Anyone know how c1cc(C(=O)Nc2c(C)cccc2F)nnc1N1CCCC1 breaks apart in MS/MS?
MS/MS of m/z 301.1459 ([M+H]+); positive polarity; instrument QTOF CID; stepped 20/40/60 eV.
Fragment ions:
strong (>30%): 176.0826 [C9H10N3O+] 301.1465 [C16H18FN4O+]
medium (5-30%): 77.0387 [C6H5+] 104.0500 [C7H6N+] 120.0812 124.0562 [C7H7FN+] 148.0773
weak (<5%): 70.0652 [C4H8N+] 78.0340 81.0448 [C4H5N2+] 91.0545 [C7H7+] 95.0607 108.0559 [C5H6N3+] 131.0609 [C8H7N2+] 150.1027 [C8H12N3+] 152.0513 [C8H7FNO+]
Ion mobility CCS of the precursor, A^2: 176.9
